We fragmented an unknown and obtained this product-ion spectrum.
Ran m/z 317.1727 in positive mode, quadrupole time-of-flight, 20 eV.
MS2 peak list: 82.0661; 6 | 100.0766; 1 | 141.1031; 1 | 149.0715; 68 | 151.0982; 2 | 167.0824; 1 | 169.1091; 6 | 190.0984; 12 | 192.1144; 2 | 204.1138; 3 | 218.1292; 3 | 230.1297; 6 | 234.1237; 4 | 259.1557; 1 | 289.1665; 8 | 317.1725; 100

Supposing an [M+H]+ ion, M works out to 317.1727 - 1.0073 = 316.1654 Da.
Note: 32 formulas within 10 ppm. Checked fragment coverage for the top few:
C10H23F3N6S -0.9 ppm, 94%
C12H21FN6O3 -1.6 ppm, 94%
C15H20N6O2 +2.1 ppm, 100%
C10H21ClN10 +4.8 ppm, 92%
C13H19F3N6 +9.8 ppm, 95%
Peak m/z 192.1144 is consistent with C10H14N3O+, a subformula of C15H20N6O2 but not of C13H19F3N6.
Formula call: C15H20N6O2 | +2.1 ppm | RDBE 9
Fragments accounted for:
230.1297 C13H16N3O+, loss of C2H5N3O
190.0984 C10H12N3O+, loss of C5H9N3O
169.1091 C7H13N4O+, loss of C8H8N2O
149.0715 C8H9N2O+, loss of C7H12N4O
82.0661 C5H8N+, loss of C10H13N5O2
Final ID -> O=C(c1[nH]nc2c1CCCC2)N1CCC(O)(Cn2ccnn2)C1 | C15H20N6O2
